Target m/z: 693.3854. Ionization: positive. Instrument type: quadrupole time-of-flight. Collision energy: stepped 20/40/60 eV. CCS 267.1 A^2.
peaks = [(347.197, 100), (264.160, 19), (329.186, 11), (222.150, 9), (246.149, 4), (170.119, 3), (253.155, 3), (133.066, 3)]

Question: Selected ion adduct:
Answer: [2M+H]+
Question: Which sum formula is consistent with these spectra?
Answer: C19H26N2O4
Question: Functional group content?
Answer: amide; lactam; benzene ring; morpholine
Question: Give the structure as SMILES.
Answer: CC1(C)CN(C(=O)CC2CCC(=O)N2)CC(COc2ccccc2)O1
